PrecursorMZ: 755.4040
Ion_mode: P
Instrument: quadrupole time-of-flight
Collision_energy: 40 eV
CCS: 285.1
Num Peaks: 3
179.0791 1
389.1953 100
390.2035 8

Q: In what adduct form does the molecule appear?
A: [2M+Na]+
Q: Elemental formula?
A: C21H26N4O2
Q: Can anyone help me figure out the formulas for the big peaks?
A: 389.1953 C21H26N4NaO2+
Q: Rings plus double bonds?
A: 11
Q: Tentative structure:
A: c1cccc2c1N(C(=O)c1n[nH]c3c1CC(C)OC3C)CCN2CC1CC1
